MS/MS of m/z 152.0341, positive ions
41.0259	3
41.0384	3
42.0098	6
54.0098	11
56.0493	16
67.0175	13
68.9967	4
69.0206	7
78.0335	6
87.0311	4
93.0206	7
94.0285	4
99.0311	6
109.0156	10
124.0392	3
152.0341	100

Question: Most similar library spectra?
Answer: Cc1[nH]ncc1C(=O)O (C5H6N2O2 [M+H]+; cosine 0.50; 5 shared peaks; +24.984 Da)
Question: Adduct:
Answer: [M+H-H2O]+
Question: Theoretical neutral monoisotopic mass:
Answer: 169.0375
Question: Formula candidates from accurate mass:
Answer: C5H9F2NOS (+0.6 ppm), C7H7NO4 (-0.7 ppm)
Question: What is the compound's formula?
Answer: C7H7NO4
Question: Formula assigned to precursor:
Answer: C7H6NO3+
Question: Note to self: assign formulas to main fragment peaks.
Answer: 109.0156 C5H3NO2+, 93.0206 C5H3NO+, 78.0335 C5H4N+
Question: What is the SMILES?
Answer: COc1cc[nH]c(=O)c1C(=O)O
Question: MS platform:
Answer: Orbitrap ID-X
Question: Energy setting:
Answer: stepped or merged NCE 20/45/60
